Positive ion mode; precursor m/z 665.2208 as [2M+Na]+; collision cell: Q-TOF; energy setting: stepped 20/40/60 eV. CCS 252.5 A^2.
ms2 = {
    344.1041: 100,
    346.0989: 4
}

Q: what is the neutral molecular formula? C15H19N3O3S
Identify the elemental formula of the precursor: C30H38N6NaO6S2+
Peak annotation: 344.1041 C15H19N3NaO3S+
